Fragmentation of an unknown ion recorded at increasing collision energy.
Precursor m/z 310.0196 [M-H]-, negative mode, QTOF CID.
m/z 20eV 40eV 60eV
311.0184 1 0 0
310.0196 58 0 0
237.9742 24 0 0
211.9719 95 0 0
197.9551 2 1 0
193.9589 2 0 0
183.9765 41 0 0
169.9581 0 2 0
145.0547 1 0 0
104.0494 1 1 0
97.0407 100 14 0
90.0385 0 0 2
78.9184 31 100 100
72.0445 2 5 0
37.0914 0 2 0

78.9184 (Br-) becomes the base peak at high energy, while 97.0407 (C4H5N2O-) holds that role at low energy.
1. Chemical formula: C12H14BrN3O2
2. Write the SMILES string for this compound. CCc1nnc(CNc2cc(Br)ccc2CO)o1
